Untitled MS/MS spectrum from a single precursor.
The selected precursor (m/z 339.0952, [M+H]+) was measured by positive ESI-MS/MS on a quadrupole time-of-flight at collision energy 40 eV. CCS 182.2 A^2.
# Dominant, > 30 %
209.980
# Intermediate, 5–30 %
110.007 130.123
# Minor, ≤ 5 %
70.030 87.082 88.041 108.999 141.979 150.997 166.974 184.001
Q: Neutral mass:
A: 338.0871
Q: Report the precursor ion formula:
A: C14H19N4O2S2+
Q: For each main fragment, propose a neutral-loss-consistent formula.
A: 209.980 C7H4N3OS2+, 166.974 C6H3N2S2+, 130.123 C7H16NO+
Q: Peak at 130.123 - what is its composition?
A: C7H16NO+
Q: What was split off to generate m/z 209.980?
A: C7H15NO
Q: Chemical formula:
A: C14H18N4O2S2
Q: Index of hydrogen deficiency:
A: 8
Q: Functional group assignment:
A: urea, morpholine, thiophene
Q: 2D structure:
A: CCC1(C)CN(C(=O)Nc2nnc(-c3ccsc3)s2)CCO1
Q: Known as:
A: 2-ethyl-2-methyl-N-[5-(thiophen-3-yl)-1,3,4-thiadiazol-2-yl]morpholine-4-carboxamide
